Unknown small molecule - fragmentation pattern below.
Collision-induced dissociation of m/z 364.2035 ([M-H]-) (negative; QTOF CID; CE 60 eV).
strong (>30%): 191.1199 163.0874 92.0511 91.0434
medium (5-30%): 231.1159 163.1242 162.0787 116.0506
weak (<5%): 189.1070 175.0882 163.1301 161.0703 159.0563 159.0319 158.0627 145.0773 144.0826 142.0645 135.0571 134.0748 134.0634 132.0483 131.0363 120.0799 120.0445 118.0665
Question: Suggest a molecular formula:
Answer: C22H27N3O2
Question: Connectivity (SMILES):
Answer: CCN(CC)C(=O)c1cccc(NC(=O)CN2c3ccccc3CC2C)c1
